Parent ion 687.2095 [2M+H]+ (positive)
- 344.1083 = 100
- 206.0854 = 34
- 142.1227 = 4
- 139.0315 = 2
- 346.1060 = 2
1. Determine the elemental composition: C16H22ClNO3S
2. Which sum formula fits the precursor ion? C32H45Cl2N2O6S2+
3. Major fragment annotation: 344.1083 C16H23ClNO3S+, 206.0854 C8H16NO3S+, 142.1227 C8H16NO+
4. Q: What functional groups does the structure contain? amide, sulfone, benzene ring, piperidine, aryl chloride
5. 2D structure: CC1CCN(C(=O)CS(=O)(=O)C(C)c2ccc(Cl)cc2)CC1
6. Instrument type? Bruker timsTOF Pro 2
7. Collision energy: 20 eV
8. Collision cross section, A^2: 254.2
